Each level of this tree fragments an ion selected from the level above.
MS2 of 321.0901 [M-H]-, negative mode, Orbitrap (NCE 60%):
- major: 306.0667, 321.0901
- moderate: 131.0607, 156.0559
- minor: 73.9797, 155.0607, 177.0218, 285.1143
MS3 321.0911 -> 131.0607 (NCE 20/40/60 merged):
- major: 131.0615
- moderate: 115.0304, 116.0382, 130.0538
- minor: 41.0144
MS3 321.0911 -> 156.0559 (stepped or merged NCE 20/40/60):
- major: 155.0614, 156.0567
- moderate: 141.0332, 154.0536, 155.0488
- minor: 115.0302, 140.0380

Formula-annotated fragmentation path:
C18H14ClN4- -(C10H7ClN2)-> C8H7N2-
Q: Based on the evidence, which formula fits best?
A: C18H15ClN4
Q: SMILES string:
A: Cc1cc2c(cc1Cl)Nc1cc(-c3ccccc3)nnc1N2C
